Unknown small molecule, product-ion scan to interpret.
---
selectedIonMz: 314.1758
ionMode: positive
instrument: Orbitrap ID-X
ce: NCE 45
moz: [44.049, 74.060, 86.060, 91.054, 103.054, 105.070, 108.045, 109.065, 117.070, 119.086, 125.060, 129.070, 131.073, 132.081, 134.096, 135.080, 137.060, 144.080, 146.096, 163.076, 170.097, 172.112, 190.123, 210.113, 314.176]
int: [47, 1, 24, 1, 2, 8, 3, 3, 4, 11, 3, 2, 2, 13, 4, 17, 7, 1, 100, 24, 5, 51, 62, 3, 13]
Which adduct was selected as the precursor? [M+H]+. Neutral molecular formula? C19H23NO3. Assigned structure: COc1cccc(OCC(O)CN2CCc3ccccc3C2)c1.
